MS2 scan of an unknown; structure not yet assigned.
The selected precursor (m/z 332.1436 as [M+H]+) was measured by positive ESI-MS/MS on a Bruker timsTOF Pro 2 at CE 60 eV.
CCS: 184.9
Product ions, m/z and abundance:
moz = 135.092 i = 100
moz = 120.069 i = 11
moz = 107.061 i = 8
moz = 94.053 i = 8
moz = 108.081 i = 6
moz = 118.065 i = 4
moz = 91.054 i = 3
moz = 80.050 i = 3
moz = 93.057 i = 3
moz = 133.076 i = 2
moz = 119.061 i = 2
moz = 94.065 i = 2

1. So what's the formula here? C17H21N3O2S
2. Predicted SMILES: c1c(S(=O)(=O)NCc2cn3c(n2)CCCC3)ccc2c1CCC2
